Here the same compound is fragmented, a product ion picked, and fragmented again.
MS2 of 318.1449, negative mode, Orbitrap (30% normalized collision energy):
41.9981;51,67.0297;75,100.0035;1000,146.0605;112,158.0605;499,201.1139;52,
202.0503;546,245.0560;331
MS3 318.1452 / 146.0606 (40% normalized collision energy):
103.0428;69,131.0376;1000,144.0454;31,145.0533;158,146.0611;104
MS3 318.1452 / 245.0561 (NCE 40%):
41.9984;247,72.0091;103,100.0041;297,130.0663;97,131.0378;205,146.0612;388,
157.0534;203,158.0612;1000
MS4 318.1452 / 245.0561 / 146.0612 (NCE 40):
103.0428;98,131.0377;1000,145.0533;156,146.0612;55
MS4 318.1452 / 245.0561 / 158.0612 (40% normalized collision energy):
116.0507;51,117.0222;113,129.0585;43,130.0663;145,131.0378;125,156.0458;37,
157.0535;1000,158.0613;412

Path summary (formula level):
C16H20N3O4-, minus C7H12N2O3 gives C9H8NO-
C16H20N3O4-, minus C4H11N gives C12H9N2O4-, minus C3HNO3 gives C9H8NO-
C16H20N3O4-, minus C4H11N gives C12H9N2O4-, minus C2HNO3 gives C10H8NO-
Adduct: [M-H]-
Formula: C16H21N3O4
Smiles: CC(C)N(C)C(=O)NC(Cc1c[nH]c2ccc(O)cc12)C(=O)O
